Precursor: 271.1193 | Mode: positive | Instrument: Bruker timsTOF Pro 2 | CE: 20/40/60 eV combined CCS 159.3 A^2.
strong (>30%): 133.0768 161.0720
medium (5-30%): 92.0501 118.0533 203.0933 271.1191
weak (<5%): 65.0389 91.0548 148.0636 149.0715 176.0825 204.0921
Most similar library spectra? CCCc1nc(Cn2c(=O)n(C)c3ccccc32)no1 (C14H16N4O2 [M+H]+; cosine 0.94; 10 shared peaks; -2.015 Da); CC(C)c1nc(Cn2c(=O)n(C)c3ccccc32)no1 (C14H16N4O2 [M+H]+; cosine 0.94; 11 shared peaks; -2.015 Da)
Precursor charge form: [M+H]+
Exact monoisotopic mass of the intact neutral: 270.1117
Possible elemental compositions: C6H16ClFN8O (+0.2 ppm), C14H14N4O2 (+1.3 ppm), C11H18ClF3N2 (+3.6 ppm), C13H19ClN2O2 (-5.5 ppm), C10H20ClFN2O3 (-9.7 ppm); 22 CHNOPSFCl formulas within 10 ppm
Neutral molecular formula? C14H14N4O2
Identify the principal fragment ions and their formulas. 203.0933 C10H11N4O+; 161.0720 C9H9N2O+; 133.0768 C8H9N2+
Which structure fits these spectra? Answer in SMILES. Cn1c(=O)n(Cc2noc(C3CC3)n2)c2ccccc21
Chemical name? 1-[(5-cyclopropyl-1,2,4-oxadiazol-3-yl)methyl]-3-methyl-2,3-dihydro-1H-1,3-benzodiazol-2-one
